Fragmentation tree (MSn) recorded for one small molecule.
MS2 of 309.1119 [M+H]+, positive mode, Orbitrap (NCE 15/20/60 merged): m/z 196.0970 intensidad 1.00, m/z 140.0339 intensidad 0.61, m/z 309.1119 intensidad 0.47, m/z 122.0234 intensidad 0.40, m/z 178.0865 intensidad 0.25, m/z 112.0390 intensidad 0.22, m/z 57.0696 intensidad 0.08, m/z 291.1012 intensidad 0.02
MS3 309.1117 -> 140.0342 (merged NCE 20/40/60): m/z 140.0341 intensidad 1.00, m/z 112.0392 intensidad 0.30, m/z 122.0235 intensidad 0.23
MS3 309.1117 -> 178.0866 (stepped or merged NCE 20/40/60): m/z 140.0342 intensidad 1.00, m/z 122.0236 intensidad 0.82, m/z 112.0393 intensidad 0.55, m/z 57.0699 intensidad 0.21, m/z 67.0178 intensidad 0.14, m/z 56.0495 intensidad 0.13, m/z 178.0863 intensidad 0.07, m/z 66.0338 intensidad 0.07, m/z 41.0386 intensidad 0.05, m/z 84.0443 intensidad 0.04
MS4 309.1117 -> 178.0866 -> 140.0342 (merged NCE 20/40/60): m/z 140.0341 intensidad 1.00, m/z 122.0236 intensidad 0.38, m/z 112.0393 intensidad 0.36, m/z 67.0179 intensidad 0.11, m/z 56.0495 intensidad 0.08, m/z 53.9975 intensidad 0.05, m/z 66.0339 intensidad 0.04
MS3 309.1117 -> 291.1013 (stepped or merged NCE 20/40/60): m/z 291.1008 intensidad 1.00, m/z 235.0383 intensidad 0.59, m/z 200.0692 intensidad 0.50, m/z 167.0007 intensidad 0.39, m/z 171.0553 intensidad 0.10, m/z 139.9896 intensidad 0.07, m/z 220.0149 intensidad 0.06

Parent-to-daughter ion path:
C14H18ClN4O2+ -(C4H6ClN3)-> C10H12NO2+
C14H18ClN4O2+ -(H2O)-> C14H16ClN4O+
{"formula": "C14H17ClN4O2", "smiles": "Cc1[nH]nc(NC(=O)c2cccn(CC(C)C)c2=O)c1Cl"}
